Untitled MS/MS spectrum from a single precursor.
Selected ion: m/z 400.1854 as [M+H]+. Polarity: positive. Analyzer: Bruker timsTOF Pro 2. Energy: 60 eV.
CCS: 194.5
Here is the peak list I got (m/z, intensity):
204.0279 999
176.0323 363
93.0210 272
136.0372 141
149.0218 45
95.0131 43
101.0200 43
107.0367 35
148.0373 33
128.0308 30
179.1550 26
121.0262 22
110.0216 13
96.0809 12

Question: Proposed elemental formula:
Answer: C19H24F3N3O3
Question: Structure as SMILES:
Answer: O=C1CCCCN1CC1CCN(C(=O)c2ccc(OCC(F)(F)F)nc2)CC1
